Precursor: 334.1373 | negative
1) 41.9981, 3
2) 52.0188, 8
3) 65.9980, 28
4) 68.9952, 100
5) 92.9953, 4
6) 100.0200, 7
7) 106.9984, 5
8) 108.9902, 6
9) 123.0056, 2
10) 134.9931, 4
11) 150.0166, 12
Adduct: [M-H]-
Candidate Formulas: C10H19F2N9S (-1.9 ppm), C20H21N3S (-3.1 ppm), C14H20F3N3O3 (-3.3 ppm); 23 CHNOPSFCl formulas within 5 ppm
Formula: C14H20F3N3O3
Diagnostic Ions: 41.9981 = cyanate
Smiles: Cc1noc(C(F)(F)F)c1C(=O)NCC(C)(C)N1CCOCC1
Instrument: Orbitrap ID-X
Collision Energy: 60% (normalized)
